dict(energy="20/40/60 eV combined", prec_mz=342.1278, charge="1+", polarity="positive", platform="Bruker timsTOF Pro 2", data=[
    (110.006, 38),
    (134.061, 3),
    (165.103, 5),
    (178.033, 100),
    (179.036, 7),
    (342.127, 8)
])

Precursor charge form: [M+H]+. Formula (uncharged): C18H19N3O2S. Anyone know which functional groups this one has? amide, tertiary amine, benzene ring, thiophene. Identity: 3-{[methyl({[5-methyl-2-(thiophen-3-yl)-1,3-oxazol-4-yl]methyl})amino]methyl}benzamide. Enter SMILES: Cc1oc(-c2ccsc2)nc1CN(C)Cc1cccc(C(N)=O)c1.
